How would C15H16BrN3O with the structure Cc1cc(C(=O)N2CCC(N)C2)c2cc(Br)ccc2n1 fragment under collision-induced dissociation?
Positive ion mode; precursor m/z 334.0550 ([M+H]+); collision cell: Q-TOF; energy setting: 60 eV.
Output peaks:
strong (>30%): 142.0654 143.0735 220.9840 221.9880
medium (5-30%): 115.0550 128.0497 140.0499 141.0575 157.0901 168.0819 206.9688 219.9774 236.0066 237.0001
CCS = 169.5
